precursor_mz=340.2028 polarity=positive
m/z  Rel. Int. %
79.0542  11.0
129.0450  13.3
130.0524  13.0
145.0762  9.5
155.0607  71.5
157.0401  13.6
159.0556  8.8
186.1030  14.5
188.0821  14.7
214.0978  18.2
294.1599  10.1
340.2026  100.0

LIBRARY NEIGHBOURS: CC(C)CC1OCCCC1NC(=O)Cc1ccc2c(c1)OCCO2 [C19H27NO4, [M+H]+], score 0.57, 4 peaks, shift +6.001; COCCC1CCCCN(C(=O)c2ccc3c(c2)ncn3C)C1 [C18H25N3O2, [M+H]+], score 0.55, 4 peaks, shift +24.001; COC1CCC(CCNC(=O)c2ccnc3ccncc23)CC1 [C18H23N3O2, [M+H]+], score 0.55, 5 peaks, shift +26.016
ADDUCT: [M+H]+
NEUTRAL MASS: 339.1947
CANDIDATE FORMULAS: C15H28F3N3S (-0.2 ppm), C13H25N9S (+0.5 ppm), C20H25N3O2 (+2.5 ppm); 29 CHNOPSFCl formulas within 10 ppm
FORMULA: C20H25N3O2
FRAGMENTS: 294.1599 C18H20N3O+; 214.0978 C12H12N3O+; 188.0821 C10H10N3O+; 186.1030 C11H12N3+; 157.0401 C9H5N2O+; 130.0524 C8H6N2+; 129.0450 C8H5N2+; 79.0542 C6H7+
GROUPS: amide; pyridine
SMILES: CCOC1CC(N(C)C(=O)c2ccnc3ccncc23)C12CCCC2
INSTRUMENT: Bruker timsTOF Pro 2
COLLISION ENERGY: 20/40/60 eV combined
CCS: 187.2
